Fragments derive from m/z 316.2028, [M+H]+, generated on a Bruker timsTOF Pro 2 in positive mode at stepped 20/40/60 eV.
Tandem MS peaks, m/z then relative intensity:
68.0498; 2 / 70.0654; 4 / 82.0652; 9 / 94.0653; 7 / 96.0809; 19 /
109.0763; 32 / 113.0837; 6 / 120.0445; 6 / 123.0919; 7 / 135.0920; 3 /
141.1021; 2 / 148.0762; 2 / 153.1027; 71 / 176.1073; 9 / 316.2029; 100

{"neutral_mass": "315.1947", "precursor_ion": "C18H26N3O2+", "fragments": "176.1073 C11H14NO+, 153.1027 C8H13N2O+, 123.0919 C7H11N2+, 109.0763 C6H9N2+, 82.0652 C5H8N+", "formula": "C18H25N3O2", "rdbe": "8", "groups": "alcohol, aniline nitrogen, benzene ring, pyrazole", "smiles": "Cc1nn(CCO)c(C)c1CN1CC(C)(C)Oc2ccccc21", "name": "2-{4-[(2,2-dimethyl-3,4-dihydro-2H-1,4-benzoxazin-4-yl)methyl]-3,5-dimethyl-1H-pyrazol-1-yl}ethan-1-ol"}
